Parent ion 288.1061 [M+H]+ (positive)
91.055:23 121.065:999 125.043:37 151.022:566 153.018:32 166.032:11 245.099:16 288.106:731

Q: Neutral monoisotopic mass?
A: 287.0980
Q: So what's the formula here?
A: C16H17NO2S
Q: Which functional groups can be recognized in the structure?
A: amide, methoxy, benzene ring, thiophene
Q: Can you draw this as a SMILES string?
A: COc1cccc(CNC(=O)c2cc3c(s2)CCC3)c1
Q: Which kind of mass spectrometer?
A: Bruker timsTOF Pro 2
Q: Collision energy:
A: 20 eV
Q: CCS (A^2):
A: 170.3
